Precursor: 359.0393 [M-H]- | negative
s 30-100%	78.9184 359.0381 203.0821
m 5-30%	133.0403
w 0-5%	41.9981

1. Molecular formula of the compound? C17H17BrN2O2
2. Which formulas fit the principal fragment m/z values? 203.0821 C11H11N2O2-, 133.0403 C7H5N2O-, 78.9184 Br-
3. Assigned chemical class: Benzene and substituted derivatives / Anilides
4. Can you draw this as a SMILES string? CCCC(=O)Nc1cccc(NC(=O)c2ccccc2Br)c1
5. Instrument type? Orbitrap ID-X
6. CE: stepped or merged NCE 20/30/60
